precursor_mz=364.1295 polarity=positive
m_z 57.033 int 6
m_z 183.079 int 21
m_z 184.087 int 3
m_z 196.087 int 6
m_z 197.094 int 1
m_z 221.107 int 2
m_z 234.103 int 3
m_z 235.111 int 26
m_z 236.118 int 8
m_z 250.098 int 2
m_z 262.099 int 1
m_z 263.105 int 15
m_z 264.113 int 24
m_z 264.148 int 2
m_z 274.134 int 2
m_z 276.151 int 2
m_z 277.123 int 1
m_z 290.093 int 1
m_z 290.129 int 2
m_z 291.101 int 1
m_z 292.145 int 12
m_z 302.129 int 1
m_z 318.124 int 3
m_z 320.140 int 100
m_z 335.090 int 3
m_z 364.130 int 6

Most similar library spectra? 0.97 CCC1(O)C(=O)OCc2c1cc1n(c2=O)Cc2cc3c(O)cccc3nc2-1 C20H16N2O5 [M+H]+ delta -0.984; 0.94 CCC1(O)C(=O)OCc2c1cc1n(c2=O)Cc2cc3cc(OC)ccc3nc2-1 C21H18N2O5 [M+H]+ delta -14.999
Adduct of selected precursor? [M+H]+
Anyone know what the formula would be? C20H17N3O4
Formula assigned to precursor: C20H18N3O4+
Fragment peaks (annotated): 320.140 C19H18N3O2+; 292.145 C18H18N3O+; 264.113 C16H14N3O+
What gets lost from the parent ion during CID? CO2 (carbon dioxide) to 320.140
Chemical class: Alkaloids and derivatives > Camptothecins
Resolved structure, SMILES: CCC1(O)C(=O)OCc2c1cc1n(c2=O)Cc2cc3c(N)cccc3nc2-1
Title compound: 9-Aminocamptothecin
MS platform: Orbitrap ID-X
Energy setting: 45% (normalized)
